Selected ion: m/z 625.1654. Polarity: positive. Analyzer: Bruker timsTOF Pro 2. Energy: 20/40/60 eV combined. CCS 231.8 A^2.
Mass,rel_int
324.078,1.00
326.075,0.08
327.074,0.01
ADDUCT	[2M+Na]+
NEUTRAL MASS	301.0885
FORMULA	C15H15N3O2S
RDBE	10
